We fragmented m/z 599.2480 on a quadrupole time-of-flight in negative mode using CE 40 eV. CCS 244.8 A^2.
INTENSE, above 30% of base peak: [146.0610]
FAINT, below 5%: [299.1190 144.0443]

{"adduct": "[2M-H]-", "formula": "C17H17FN2O2", "rdbe": "10", "name": "2-(3-fluorophenyl)-N-(2-oxo-1,2,5,6,7,8-hexahydroquinolin-5-yl)acetamide", "smiles": "O=C(Cc1cccc(F)c1)NC1CCCc2[nH]c(=O)ccc21"}
